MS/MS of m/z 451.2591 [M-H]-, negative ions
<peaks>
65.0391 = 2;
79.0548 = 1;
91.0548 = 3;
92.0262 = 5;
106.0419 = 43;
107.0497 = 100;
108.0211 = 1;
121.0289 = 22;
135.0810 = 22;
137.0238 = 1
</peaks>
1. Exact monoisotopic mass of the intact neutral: 452.2675
2. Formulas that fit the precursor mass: C26H39F2O2P (+1.8 ppm), C27H36N2O4 (-2.5 ppm), C23H32N8O2 (+3.4 ppm), C21H42Cl2N4O2 (-4.7 ppm); 44 CHNOPSFCl formulas within 5 ppm
3. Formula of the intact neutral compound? C27H36N2O4
4. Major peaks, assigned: 135.0810 C9H11O-, 121.0289 C7H5O2-, 107.0497 C7H7O-, 106.0419 C7H6O-, 92.0262 C6H4O-
5. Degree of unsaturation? 11
6. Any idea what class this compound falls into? Organoheterocyclic compounds > Piperidines > Phenylpiperidines
7. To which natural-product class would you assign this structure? Terpenoids; Diterpenoids
8. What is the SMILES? C1CCCN(c2ccccc2C(CC(C)C)NC(=O)Cc2ccc(C(=O)O)c(OCC)c2)C1
9. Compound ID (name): Repaglinide
10. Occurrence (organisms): Salvia regla
11. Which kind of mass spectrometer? Orbitrap ID-X
12. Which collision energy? NCE 60%
